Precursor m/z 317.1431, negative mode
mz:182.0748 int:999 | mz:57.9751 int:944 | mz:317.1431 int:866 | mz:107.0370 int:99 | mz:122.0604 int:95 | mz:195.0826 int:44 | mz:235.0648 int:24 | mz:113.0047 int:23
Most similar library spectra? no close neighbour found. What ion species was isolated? [M-H]-. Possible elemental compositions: C15H24ClFN2O2 (-2.1 ppm), C8H21ClF2N8O (+2.8 ppm), C16H22N4OS (-3.3 ppm), C16H28ClO2P (-3.7 ppm), C12H24F2O7 (+4.3 ppm); 17 CHNOPSFCl formulas within 5 ppm. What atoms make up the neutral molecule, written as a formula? C16H22N4OS. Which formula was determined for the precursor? C16H21N4OS-. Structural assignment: COc1cccc(NCc2n[nH]c(=S)n2C2CCCCC2)c1. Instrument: Orbitrap ID-X. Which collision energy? stepped or merged NCE 20/30/60.
